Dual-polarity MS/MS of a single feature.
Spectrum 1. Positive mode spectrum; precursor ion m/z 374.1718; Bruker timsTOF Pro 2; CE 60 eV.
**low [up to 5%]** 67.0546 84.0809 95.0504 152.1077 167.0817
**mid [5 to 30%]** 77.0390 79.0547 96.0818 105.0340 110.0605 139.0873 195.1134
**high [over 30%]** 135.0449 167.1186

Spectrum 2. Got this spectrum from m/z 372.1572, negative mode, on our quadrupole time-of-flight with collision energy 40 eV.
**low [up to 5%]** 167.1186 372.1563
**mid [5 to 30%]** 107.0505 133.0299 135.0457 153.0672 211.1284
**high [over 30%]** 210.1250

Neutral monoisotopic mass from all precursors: 373.1645 from 374.1718 as [M+H]+, 373.1645 from 372.1572 as [M-H]-.
Formula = C19H23N3O5
Fragments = from the [M+H]+ precursor, 195.1134 C10H15N2O2+; 167.1186 C9H15N2O+; 139.0873 C7H11N2O+; 135.0449 C8H7O2+; 77.0390 C6H5+
Smiles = O=C(Cc1ccc2c(c1)OCO2)NCCCN1C(=O)NC2(CCCC2)C1=O
Name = 2-(1,3-dioxaindan-5-yl)-N-(3-{2,4-dioxo-1,3-diazaspiro[4.4]nonan-3-yl}propyl)acetamide
